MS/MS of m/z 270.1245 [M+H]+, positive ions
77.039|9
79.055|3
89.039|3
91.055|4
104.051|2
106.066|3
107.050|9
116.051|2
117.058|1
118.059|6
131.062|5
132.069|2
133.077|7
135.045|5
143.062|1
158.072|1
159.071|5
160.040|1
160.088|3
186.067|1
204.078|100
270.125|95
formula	C15H15N3O2
smiles	CC#CCCOC(=O)c1ccc(-n2cncn2)c(C)c1
instrument	Bruker timsTOF Pro 2
collision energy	20/40/60 eV combined
ccs	177.3
